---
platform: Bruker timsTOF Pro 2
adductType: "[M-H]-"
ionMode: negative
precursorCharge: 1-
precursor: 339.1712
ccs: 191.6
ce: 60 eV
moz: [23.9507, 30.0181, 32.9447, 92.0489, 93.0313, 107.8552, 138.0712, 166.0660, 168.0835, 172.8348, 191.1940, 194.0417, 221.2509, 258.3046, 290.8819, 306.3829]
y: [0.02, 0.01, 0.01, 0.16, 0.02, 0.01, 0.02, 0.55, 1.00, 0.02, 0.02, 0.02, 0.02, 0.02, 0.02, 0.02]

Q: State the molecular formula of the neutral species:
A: C20H24N2O3
Q: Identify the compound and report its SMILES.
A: O=C(NCC1(CCO)CCOC1)c1ccccc1Nc1ccccc1
